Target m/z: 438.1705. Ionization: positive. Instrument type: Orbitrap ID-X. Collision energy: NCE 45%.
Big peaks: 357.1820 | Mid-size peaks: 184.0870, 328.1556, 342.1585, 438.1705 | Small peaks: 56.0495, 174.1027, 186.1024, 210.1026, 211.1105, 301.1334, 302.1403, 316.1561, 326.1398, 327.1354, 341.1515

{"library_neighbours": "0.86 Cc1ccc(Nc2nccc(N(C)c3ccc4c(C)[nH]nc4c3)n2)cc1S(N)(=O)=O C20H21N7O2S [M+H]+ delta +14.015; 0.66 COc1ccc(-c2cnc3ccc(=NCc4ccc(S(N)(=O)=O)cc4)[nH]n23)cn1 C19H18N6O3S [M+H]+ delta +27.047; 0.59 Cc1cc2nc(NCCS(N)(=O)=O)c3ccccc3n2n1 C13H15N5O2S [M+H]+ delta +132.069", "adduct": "[M+H]+", "formula": "C21H23N7O2S", "fragments": "357.1820 C21H21N6+; 342.1585 C20H18N6+; 328.1556 C20H18N5+", "rdbe": "14", "smiles": "Cc1ccc(Nc2nccc(N(C)c3ccc4c(C)n(C)nc4c3)n2)cc1S(N)(=O)=O", "name": "Pazopanib"}
